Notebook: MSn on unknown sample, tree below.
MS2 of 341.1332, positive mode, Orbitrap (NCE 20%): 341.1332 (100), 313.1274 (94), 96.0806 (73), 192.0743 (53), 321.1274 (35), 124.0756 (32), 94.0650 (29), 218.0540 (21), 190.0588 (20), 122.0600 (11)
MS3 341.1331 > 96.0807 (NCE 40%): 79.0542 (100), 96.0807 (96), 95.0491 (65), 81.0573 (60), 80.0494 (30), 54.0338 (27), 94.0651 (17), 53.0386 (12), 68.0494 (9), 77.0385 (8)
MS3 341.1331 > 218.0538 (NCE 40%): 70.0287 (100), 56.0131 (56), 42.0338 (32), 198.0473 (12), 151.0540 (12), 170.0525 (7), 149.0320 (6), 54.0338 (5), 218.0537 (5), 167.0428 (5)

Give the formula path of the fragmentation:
C14H16F3N6O+ -(C8H6F3N5O)-> C6H10N+
C14H16F3N6O+ -(C6H9N3)-> C8H7F3N3O+
1. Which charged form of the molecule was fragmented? [M+H]+
2. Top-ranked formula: C14H15F3N6O
3. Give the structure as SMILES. O=C(C1CCc2n[nH]nc2C1)N1CCn2c(cnc2C(F)(F)F)C1
